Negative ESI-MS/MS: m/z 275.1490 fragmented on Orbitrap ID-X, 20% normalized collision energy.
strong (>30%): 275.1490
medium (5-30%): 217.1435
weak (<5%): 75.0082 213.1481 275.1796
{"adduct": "[M-H]-", "candidate_formulas": "C12H19F3N4 (+0.3 ppm), C10H16N10 (+1.2 ppm), C14H25FO2S (+1.3 ppm), C13H24O6 (-3.7 ppm), C9H20F4N4O (-3.8 ppm)", "formula": "C13H24O6", "smiles": "O=C(O)COCCCCCCCCCOCC(=O)O"}
